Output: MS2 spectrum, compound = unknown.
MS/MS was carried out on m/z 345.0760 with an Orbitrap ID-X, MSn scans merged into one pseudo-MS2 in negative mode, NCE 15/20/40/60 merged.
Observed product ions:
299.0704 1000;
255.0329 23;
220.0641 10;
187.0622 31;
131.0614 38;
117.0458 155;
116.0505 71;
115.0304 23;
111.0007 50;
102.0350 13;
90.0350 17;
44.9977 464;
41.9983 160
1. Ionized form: [M+HCOO]-
2. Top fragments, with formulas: 299.0704 C15H12ClN4O-; 117.0458 C7H5N2-; 116.0505 C8H6N-; 111.0007 C6H4Cl-; 41.9983 CNO-
3. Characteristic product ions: 41.9983 = cyanate
4. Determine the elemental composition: C15H13ClN4O
5. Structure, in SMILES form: c1(Cl)cccc(C(=O)NCc2ccc3c(c2)nnn3C)c1
6. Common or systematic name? 3-CHLORO-N-[(1-METHYL-1H-1,2,3-BENZOTRIAZOL-5-YL)METHYL]BENZAMIDE
